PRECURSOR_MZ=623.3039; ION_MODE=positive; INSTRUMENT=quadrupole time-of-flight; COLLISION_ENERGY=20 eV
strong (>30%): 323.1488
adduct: [2M+Na]+
formula: C16H20N4O2
